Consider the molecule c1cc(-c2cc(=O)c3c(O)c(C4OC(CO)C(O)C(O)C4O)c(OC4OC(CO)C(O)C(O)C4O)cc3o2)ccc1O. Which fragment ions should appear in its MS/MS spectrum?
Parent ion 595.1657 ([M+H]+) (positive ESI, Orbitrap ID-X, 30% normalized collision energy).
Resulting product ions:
271.0598 [5] [C15H11O5+] 283.0603 [77] [C16H11O5+] 301.0704 [8] [C16H13O6+] 313.0708 [100] [C17H13O6+] 337.0707 [83] [C19H13O6+] 349.0705 [7] [C20H13O6+] 351.0866 [5] [C20H15O6+] 361.0703 [8] [C21H13O6+] 367.0809 [64] [C20H15O7+] 379.0811 [42] [C21H15O7+] 397.0917 [51] [C21H17O8+] 415.1022 [39] [C21H19O9+]
